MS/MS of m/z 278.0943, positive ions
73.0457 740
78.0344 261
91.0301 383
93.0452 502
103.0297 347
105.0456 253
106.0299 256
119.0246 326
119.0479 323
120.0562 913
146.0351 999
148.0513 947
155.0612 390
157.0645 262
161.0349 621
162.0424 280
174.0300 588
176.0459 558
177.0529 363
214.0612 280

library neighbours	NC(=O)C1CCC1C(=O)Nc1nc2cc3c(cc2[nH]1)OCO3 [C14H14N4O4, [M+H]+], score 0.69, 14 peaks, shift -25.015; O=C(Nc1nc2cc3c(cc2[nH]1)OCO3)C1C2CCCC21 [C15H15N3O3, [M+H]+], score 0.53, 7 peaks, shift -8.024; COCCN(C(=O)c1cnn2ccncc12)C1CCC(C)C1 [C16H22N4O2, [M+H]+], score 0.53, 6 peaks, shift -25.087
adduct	[M+H]+
candidate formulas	C13H12FN3O3 (+2.7 ppm), C10H17Cl2N5 (+3.3 ppm), C10H16FN3O3S (-9.4 ppm); 33 CHNOPSFCl formulas within 10 ppm
formula	C13H12FN3O3
smiles	CC1(C(=O)Nc2nc3cc4c(cc3[nH]2)OCO4)CC1F
instrument	Bruker timsTOF Pro 2
collision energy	60 eV
ccs	164.4
